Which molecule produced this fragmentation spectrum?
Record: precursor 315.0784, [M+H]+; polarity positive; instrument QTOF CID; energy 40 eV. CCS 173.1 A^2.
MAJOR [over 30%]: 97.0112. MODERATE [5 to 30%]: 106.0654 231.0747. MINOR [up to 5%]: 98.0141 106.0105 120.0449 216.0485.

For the [M+H]+ case the neutral comes to 315.0784 - 1.0073 = 314.0711 Da.
Mass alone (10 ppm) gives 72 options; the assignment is C14H13F3N2OS, error +3.4 ppm, RDBE 8.
Product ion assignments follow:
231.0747 C10H10F3N2O+, loss of C4H4S
216.0485 C12H10NOS+, loss of C2H4F3N
106.0654 C7H8N+, loss of C7H6F3NOS
106.0105 C3H2F2NO+, loss of C11H12FNS
Annotation: O=C(NCC(F)(F)F)c1ccc(NCc2cccs2)cc1, C14H13F3N2OS
